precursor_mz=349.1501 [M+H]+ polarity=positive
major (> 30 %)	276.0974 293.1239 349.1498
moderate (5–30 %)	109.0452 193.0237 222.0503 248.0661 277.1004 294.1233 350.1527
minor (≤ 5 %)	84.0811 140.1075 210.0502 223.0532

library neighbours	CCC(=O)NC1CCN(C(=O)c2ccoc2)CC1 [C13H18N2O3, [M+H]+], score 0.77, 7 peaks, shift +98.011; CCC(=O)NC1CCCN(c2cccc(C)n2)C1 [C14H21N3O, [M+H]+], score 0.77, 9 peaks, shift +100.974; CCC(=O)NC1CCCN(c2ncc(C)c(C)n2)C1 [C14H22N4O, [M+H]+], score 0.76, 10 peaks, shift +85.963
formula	C17H21FN4OS
fragments	293.1239 C14H18FN4S+; 276.0974 C14H15FN3S+; 248.0661 C12H11FN3S+; 222.0503 C10H9FN3S+; 193.0237 C9H6FN2S+; 140.1075 C8H14NO+; 109.0452 C7H6F+; 84.0811 C5H10N+
diagnostic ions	109.0452 = fluorobenzyl, 84.0811 = tetrahydropyridinium (piperidine type)
smiles	CCC(=O)NC1CCCN(c2nnc(Cc3ccc(F)cc3)s2)C1
name	N-(1-{5-[(4-fluorophenyl)methyl]-1,3,4-thiadiazol-2-yl}piperidin-3-yl)propanamide
instrument	Bruker timsTOF Pro 2
collision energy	20/40/60 eV combined
ccs	182.8
